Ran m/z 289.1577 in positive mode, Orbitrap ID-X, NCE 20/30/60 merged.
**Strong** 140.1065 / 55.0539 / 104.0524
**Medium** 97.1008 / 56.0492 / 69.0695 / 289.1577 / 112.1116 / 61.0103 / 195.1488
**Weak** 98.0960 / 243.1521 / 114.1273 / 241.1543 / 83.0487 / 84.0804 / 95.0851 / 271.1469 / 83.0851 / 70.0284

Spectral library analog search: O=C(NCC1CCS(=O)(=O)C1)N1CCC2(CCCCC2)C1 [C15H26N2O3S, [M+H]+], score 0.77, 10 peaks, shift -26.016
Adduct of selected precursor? [M+H]+
Candidate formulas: C13H24N2O3S (-1.2 ppm), C13H22ClFN4 (-4.4 ppm), C14H25O4P (+4.8 ppm); 10 CHNOPSFCl formulas within 5 ppm
Which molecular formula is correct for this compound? C13H24N2O3S
Which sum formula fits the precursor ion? C13H25N2O3S+
Assigned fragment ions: 140.1065 C8H14NO+; 104.0524 C4H10NS+; 97.1008 C7H13+; 56.0492 C3H6N+; 55.0539 C4H7+
Predicted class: Organic acids and derivatives > Carboxylic acids and derivatives
What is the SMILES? CSCCC(NC(=O)N1CC(C)CC(C)C1)C(=O)O
